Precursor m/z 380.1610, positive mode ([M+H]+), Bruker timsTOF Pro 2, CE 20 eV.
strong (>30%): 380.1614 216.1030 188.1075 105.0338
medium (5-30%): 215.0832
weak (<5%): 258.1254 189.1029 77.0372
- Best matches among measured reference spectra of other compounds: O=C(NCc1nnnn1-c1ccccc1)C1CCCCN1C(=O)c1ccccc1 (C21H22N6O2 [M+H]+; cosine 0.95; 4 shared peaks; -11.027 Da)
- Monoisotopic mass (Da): 379.1532
- Candidate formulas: C16H24F3N3O2S (-1.1 ppm), C21H21N3O4 (+1.4 ppm), C17H31ClNO2PS (+9.4 ppm); 94 CHNOPSFCl formulas within 10 ppm
- What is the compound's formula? C21H21N3O4
- Structure, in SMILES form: Cn1c(=O)oc2ccc(NC(=O)C3CCN(C(=O)c4ccccc4)CC3)cc21
- Annotated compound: 1-benzoyl-N-(3-methyl-2-oxo-2,3-dihydro-1,3-benzoxazol-5-yl)piperidine-4-carboxamide
